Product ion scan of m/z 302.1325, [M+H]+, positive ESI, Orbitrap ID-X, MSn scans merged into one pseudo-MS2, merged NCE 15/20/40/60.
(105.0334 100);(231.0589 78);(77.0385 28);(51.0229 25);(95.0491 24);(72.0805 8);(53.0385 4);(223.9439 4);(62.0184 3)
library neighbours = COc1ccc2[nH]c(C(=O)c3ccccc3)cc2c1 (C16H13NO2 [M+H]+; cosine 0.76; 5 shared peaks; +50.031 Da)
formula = C16H19N3OS
fragments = 231.0589 C12H11N2OS+; 105.0334 C7H5O+; 77.0385 C6H5+; 72.0805 C4H10N+; 53.0385 C4H5+; 51.0229 C4H3+
diagnostic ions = 105.0334 = benzoyl, 77.0385 = phenyl
smiles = Cc1nc(NC(=O)c2ccccc2)sc1CN1CCCC1
